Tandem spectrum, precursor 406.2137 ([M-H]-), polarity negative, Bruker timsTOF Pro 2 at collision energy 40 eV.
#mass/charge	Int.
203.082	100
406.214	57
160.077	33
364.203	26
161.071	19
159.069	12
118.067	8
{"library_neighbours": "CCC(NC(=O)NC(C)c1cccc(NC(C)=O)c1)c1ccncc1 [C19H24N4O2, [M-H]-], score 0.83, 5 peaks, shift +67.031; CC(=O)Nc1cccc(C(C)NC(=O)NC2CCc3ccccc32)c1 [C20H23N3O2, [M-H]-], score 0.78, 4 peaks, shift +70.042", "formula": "C24H29N3O3", "fragments": "364.203 C22H26N3O2-; 203.082 C11H11N2O2-; 161.071 C9H9N2O-; 160.077 C10H10NO-; 159.069 C10H9NO-; 118.067 C8H8N-", "smiles": "O=C1CCCc2cc(C(=O)NCc3ccccc3CN3CCC(O)CC3)ccc2N1"}
